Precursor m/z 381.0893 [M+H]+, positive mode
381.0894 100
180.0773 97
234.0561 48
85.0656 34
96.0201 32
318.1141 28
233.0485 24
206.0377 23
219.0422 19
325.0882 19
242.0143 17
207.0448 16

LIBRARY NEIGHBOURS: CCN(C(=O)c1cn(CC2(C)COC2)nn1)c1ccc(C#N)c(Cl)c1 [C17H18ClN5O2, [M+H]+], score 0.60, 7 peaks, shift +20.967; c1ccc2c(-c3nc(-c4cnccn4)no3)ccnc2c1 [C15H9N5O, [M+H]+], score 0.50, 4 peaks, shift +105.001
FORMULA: C17H18Cl2N4O2
FRAGMENTS: 180.0773 C8H10N3O2+, 96.0201 C3H2N3O+, 85.0656 C5H9O+
GROUPS: amide, benzene ring, aryl chloride
SMILES: O=C(c1cn(C2CCOCC2)nn1)N1CCCc2c(Cl)cc(Cl)cc21
INSTRUMENT: Bruker timsTOF Pro 2
COLLISION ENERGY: 20/40/60 eV combined
